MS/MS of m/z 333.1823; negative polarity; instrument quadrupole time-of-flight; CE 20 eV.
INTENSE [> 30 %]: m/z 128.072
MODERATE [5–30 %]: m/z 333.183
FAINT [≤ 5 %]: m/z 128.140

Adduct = [M-H]-
Neutral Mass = 334.1893
Candidate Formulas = C18H26N2O4 (+1.0 ppm), C11H23F5N6 (-2.6 ppm), C19H27FN2S (+5.0 ppm), C21H28ClF (+9.6 ppm), C13H24F2N6O2 (-9.9 ppm); 28 CHNOPSFCl formulas within 10 ppm
Formula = C18H26N2O4
Smiles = CC(C)c1ccccc1OCCNC(=O)N1CCCC(C(=O)O)C1
